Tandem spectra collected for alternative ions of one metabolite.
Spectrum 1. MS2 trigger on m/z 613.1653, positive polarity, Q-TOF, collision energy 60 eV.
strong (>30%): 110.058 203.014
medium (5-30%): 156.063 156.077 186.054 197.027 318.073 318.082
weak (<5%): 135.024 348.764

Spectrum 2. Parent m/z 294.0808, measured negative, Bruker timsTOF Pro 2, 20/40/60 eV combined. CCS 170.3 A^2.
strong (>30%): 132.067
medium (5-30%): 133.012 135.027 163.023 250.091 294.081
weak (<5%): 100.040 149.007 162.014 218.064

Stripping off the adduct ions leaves 295.0880 from 613.1653 as [2M+Na]+; 295.0881 from 294.0808 as [M-H]-.
formula: C14H17NO4S
fragments: from the [M-H]- precursor, 250.091 C13H16NO2S-; 163.023 C9H7OS-; 135.027 C8H7S-; 133.012 C8H5S-; 132.067 C5H10NO3-
smiles: C1Sc2ccccc2C1C(=O)N(CCOC)CC(=O)O
